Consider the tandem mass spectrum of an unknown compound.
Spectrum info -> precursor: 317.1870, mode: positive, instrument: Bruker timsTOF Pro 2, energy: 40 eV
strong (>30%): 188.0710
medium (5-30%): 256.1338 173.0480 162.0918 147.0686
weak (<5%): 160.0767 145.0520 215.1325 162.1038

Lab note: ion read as [M+H]+, so M = 317.1870 - 1.0073 = 316.1797 Da.
A 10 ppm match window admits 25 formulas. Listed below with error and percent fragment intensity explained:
C11H24N8OS +1.1 ppm, 89%
C18H24N2O3 +3.3 ppm, 100%
C13H25ClN6O +6.0 ppm, 89%
C12H25N6O2P +6.5 ppm, 97%
Preferred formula C18H24N2O3 -- +3.3 ppm, RDBE 8, strongest fragment support.
Which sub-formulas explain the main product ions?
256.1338 C16H18NO2+, loss of C2H7NO
188.0710 C11H10NO2+, loss of C7H15NO
162.0918 C10H12NO+, loss of C8H13NO2
Here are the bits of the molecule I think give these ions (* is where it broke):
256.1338 *C(=O)c1c(C)n(C2CCCC2)c2ccc(OC)cc12
188.0710 *C(=O)c1c(C)n(*)c2ccc(OC)cc12
162.0918 *c1c(C)n(*)c2ccc(OC)cc12
The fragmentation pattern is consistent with COc1ccc2c(c1)c(C(=O)NCCO)c(C)n2C1CCCC1, formula C18H24N2O3.
